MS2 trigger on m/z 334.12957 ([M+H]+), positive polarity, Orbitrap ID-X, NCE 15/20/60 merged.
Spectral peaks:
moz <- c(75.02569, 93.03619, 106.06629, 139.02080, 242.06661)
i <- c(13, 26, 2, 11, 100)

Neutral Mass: 333.1219
Formula: C17H23NO2SSi
Groups: sulfonamide, benzene ring
Smiles: c1(C[Si](C)(C)CNS(=O)(=O)c2ccc(C)cc2)ccccc1
